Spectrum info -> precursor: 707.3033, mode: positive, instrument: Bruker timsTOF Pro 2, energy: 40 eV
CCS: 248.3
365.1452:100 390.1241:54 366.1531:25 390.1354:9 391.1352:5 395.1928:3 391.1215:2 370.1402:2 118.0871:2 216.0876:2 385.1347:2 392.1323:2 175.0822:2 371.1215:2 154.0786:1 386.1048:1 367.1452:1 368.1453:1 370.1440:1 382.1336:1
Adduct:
[2M+Na]+
Based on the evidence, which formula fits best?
C19H22N2O4
Total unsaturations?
10
Does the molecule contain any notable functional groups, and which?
amide, lactam, methoxy, benzene ring, furan
Structure, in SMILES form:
COc1cccc2cc(C(C)NC(=O)C3CC(=O)N(C4CC4)C3)oc12
